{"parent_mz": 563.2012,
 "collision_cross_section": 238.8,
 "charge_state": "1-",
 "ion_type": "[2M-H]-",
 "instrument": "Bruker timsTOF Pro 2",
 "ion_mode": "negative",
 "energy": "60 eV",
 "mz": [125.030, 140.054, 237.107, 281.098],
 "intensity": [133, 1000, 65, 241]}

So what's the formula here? C13H18N2O3S
What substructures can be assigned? carboxylic acid; amide; thiazole
Best-matching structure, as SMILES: CC(C)(C)c1csc(CNC(=O)C2CC2C(=O)O)n1
